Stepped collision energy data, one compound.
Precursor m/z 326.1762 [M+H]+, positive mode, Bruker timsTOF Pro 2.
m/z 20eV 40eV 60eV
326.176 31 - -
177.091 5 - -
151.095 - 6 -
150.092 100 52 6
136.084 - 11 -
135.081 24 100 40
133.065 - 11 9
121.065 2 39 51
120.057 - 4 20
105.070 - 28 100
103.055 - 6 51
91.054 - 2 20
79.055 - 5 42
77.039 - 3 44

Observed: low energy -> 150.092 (C9H12NO+) base peak; high energy -> 105.070 (C8H9+) base peak.
Question: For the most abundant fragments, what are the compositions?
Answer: 150.092 C9H12NO+; 135.081 C9H11O+; 133.065 C9H9O+; 121.065 C8H9O+; 120.057 C8H8O+; 105.070 C8H9+; 103.055 C8H7+; 91.054 C7H7+
Question: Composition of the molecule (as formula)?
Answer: C20H23NO3
Question: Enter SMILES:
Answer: COc1cccc(C(C)CC(=O)N2CCc3ccc(O)cc3C2)c1
